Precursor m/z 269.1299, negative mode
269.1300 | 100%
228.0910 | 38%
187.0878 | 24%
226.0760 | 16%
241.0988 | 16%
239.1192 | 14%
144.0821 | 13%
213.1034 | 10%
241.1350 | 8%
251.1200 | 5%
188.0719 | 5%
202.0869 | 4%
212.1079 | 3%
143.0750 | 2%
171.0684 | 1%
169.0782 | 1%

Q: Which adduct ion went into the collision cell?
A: [M-H]-
Q: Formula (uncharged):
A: C16H18N2O2
Q: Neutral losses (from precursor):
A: CO (carbon monoxide) to 241.1350, C2H4 (ethylene) to 241.0988, CH2O (formaldehyde) to 239.1192
Q: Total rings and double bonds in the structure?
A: 9
Q: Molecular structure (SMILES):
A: CCc1cccc2[nH]c(C(=O)NC34COCC3C4)cc12
Q: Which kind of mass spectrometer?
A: Bruker timsTOF Pro 2
Q: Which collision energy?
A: 20 eV
Q: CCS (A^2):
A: 170.9
